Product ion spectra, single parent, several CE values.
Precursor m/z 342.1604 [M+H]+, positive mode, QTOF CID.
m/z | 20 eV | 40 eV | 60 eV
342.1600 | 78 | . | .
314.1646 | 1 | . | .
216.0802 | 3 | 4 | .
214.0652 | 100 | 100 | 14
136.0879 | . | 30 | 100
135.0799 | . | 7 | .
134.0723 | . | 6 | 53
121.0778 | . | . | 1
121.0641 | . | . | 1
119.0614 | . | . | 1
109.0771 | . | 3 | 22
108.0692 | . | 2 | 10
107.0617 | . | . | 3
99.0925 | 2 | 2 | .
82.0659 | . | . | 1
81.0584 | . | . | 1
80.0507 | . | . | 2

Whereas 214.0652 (C8H12N3O2S+) is the most intense fragment under gentle conditions, 136.0879 (C7H10N3+) prevails under harsh ones.
FRAGMENTS	214.0652 C8H12N3O2S+; 136.0879 C7H10N3+; 134.0723 C7H8N3+; 109.0771 C6H9N2+
FORMULA	C14H23N5O3S
SMILES	O=C(C1c2cnn(C)c2CCN1S(C)(=O)=O)N1CCN(C)CC1
NAME	1-{5-methanesulfonyl-1-methyl-1H,4H,5H,6H,7H-pyrazolo[4,3-c]pyridine-4-carbonyl}-4-methylpiperazine
